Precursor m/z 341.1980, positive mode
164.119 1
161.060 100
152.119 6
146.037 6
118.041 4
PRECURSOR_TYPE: [M+H]+
MONOISOTOPIC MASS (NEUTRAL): 340.1899
What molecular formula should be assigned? C19H24N4O2
Identify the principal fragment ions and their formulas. 161.060 C10H9O2+; 152.119 C8H14N3+; 118.041 C6H4N3+
What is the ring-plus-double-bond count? 10
Q: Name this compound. [(7-methoxy-1-benzofuran-2-yl)methyl](2-{5H,6H,7H,8H,9H-[1,2,4]triazolo[4,3-a]azepin-3-yl}ethyl)amine
Putative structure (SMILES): COc1cccc2cc(CNCCc3nnc4n3CCCCC4)oc12
Which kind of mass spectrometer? Bruker timsTOF Pro 2
CE: 40 eV
Collision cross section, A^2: 177.7
